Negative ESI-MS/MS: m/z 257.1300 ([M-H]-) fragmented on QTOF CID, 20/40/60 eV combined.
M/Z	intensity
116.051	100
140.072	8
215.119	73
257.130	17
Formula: C15H18N2O2
Precursor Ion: C15H17N2O2-
Smiles: c1(NC(=O)C(NC(C)=O)C(C)C)cccc(C#C)c1
